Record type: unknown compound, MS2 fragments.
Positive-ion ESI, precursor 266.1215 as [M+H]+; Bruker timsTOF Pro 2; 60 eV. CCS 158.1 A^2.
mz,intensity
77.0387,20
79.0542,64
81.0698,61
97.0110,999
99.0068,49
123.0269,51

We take [M+H]+, so the intact neutral weighs 266.1215 - 1.0073 = 265.1142 Da.
Candidates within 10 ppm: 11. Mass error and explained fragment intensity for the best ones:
C11H20FNO3S -2.1 ppm, 98%
C14H19NO2S +2.2 ppm, 96%
C11H17F2NO4 +6.3 ppm, 98%
C7H16FN7OS +8.0 ppm, 96%
Explained-intensity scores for C14H19NO2S and C11H17F2NO4 are indistinguishable; the molecular formula is C14H19NO2S (+2.2 ppm, RDBE 6).
Can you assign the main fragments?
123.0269 C7H7S+, loss of C7H13NO2
97.0110 C5H5S+, loss of C9H15NO2
81.0698 C6H9+, loss of C8H11NO2S
79.0542 C6H7+, loss of C8H13NO2S
Product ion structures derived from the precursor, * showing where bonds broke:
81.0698 *C1(*)CCCCC1
79.0542 *C1(*)CCCCC1
The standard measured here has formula C14H19NO2S and structure O=C(N1CC(O)C1)C1(c2cccs2)CCCCC1.
